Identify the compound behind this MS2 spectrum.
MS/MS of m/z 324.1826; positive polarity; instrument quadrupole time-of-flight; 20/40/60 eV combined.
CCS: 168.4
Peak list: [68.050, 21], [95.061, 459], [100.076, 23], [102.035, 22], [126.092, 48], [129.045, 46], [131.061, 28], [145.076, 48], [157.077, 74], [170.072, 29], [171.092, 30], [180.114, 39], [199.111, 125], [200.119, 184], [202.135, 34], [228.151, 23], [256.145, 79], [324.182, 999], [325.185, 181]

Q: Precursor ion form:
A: [M+H]+
Q: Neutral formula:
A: C18H21N5O
Q: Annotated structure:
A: C(C)(C(=O)N1CCCN(c2ccc(C#N)cc2)CC1)n1cccn1
